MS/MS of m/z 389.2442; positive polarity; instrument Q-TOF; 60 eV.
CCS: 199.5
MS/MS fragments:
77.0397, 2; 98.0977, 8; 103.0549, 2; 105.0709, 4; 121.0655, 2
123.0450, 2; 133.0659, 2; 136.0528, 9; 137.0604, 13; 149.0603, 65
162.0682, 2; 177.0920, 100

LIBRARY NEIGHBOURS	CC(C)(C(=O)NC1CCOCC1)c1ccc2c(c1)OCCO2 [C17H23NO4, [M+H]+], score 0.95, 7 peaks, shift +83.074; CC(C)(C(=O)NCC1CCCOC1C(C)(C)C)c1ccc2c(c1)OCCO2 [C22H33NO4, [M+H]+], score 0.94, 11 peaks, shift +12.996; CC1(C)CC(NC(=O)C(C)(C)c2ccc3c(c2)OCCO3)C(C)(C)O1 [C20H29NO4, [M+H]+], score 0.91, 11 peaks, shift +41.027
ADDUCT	[M+H]+
CANDIDATE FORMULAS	C22H32N2O4 (+1.8 ppm), C20H34F2N2OS (+2.4 ppm), C18H36N4OS2 (+10.0 ppm); 44 CHNOPSFCl formulas within 10 ppm
FORMULA	C22H32N2O4
FRAGMENTS	177.0920 C11H13O2+; 149.0603 C9H9O2+; 137.0604 C8H9O2+
GROUPS	amide, tertiary amine, benzene ring, piperidine
SMILES	CC(C)(C(=O)NC1CCN(CC2CCOC2)CC1)c1ccc2c(c1)OCCO2
